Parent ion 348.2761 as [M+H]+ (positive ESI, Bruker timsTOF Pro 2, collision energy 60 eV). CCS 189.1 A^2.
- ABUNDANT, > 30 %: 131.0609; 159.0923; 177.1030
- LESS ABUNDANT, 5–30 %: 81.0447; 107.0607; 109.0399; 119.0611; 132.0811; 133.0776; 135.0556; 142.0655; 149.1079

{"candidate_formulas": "C19H33N5O (+0.9 ppm), C19H41NS2 (+2.2 ppm), C17H38N3O2P (-3.9 ppm); 8 CHNOPSFCl formulas within 10 ppm", "formula": "C19H33N5O", "smiles": "CCN1CCN(C(C)CNC(=O)c2c[nH]nc2C2CCCCC2)CC1"}
